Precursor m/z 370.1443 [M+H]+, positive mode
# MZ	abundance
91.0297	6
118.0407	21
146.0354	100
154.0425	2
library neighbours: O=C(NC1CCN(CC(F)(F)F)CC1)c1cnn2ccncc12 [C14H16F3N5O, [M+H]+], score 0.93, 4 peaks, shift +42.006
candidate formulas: C16H21ClFN5O2 (+0.7 ppm), C19H20ClN5O (+3.8 ppm), C17H16FN7O2 (+5.6 ppm), C13H25ClFN5O2S (-8.5 ppm); 84 CHNOPSFCl formulas within 10 ppm
formula: C19H20ClN5O
fragments: 146.0354 C7H4N3O+; 118.0407 C6H4N3+
name: N-{[1-(5-chloro-2-methylphenyl)pyrrolidin-3-yl]methyl}pyrazolo[1,5-a]pyrimidine-3-carboxamide
smiles: Cc1ccc(Cl)cc1N1CCC(CNC(=O)c2cnn3cccnc23)C1
instrument: Bruker timsTOF Pro 2
collision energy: 60 eV
ccs: 189.0
